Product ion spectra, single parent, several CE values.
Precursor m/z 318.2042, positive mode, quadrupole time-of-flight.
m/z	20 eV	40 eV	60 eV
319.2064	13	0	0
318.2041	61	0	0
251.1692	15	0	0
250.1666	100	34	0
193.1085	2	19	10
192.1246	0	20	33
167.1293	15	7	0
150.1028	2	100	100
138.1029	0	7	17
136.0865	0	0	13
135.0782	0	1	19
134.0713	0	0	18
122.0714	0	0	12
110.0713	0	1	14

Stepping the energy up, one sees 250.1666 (C12H20N5O+) lose its lead to 150.1028 (C8H12N3+).
1. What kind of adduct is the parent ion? [M+H]+
2. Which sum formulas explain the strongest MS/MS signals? 250.1666 C12H20N5O+; 193.1085 C9H13N4O+; 192.1246 C9H14N5+; 167.1293 C8H15N4+; 150.1028 C8H12N3+; 138.1029 C7H12N3+; 136.0865 C7H10N3+; 134.0713 C7H8N3+
3. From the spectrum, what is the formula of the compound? C15H23N7O
4. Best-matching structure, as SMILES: CC(Cn1ccnc1)NC(=O)N1CCCC(c2nncn2C)C1
